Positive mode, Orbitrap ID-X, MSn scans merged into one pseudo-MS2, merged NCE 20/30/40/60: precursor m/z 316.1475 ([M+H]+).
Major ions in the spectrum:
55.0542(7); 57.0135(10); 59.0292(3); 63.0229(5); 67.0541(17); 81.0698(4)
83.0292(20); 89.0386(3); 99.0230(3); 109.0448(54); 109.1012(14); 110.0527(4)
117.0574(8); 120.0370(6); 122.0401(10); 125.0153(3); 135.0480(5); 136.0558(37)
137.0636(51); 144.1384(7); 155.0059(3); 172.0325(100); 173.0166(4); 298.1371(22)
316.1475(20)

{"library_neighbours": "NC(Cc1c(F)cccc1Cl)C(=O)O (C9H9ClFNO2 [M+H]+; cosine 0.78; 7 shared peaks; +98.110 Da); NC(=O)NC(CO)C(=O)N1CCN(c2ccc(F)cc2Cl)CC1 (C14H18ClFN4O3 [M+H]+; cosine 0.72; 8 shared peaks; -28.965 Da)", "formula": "C16H23ClFNO2", "fragments": "298.1371 C16H22ClFNO+, 172.0325 C8H8ClFN+, 137.0636 C8H8FN+, 136.0558 C8H7FN+, 109.0448 C7H6F+", "neutral_losses": "H2O (water) to 298.1371", "groups": "alcohol; secondary amine; benzene ring; aryl fluoride; aryl chloride", "smiles": "C(O)C(NCC(O)c1ccc(F)cc1Cl)C1CCCCC1"}
